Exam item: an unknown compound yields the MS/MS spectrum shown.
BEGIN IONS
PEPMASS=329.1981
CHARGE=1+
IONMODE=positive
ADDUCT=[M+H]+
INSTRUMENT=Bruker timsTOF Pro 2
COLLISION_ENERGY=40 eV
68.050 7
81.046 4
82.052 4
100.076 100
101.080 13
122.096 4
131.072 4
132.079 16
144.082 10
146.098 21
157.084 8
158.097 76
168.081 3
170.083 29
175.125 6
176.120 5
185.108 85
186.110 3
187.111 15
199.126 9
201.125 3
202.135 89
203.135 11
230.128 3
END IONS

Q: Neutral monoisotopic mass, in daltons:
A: 328.1899
Q: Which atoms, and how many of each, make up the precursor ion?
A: C18H25N4O2+
Q: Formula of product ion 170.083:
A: C11H10N2+
Q: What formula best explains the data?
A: C18H24N4O2
Q: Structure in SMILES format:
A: COC1CNC(C(=O)Nc2cnn(-c3cc(C)ccc3C)c2C)C1
